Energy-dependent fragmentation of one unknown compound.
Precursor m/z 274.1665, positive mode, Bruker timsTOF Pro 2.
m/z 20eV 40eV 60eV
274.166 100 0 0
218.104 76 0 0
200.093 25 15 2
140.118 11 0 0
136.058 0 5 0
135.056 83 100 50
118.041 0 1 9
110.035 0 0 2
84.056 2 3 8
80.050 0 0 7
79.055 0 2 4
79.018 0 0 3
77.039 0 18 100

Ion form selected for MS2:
[M+H]+
List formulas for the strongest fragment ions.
218.104 C10H12N5O+, 200.093 C10H10N5+, 140.118 C7H14N3+, 135.056 C7H7N2O+
Elemental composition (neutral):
C14H19N5O
Identified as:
5-cyclopropyl-N-[1-(2-methylpropyl)-1H-pyrazol-5-yl]-1H-pyrazole-3-carboxamide
Propose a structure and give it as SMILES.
CC(C)Cn1nccc1NC(=O)c1cc(C2CC2)[nH]n1
